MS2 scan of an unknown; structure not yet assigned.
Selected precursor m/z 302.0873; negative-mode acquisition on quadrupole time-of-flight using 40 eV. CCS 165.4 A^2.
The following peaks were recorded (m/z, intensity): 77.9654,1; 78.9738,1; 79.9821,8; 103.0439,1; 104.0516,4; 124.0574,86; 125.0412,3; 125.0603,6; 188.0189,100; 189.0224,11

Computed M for [M-H]-: 302.0873 + 1.0073 = 303.0946
Note: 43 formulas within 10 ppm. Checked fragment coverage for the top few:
C12H16F2N3O2P -0.8 ppm, 99%
C13H18FNO4S +1.7 ppm, 100%
C7H19FN5O3PS +5.1 ppm, 99%
C10H18N5O2PS +8.9 ppm, 100%
Both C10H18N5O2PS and C13H18FNO4S rationalize the MS/MS pattern to the same extent, and the correct formula is C13H18FNO4S (+1.7 ppm, RDBE 5).
Interpretation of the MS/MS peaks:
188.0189 C7H7FNO2S-, loss of C6H10O2
79.9821 H2NO2S-, loss of C13H15FO2
Suggested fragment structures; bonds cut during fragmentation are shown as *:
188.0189 *NS(=O)(=O)c1cc(C)cc(F)c1
79.9821 *NS(*)(=O)=O
We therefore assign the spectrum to Cc1cc(F)cc(S(=O)(=O)NCC(C(=O)O)C(C)C)c1, a compound of formula C13H18FNO4S.
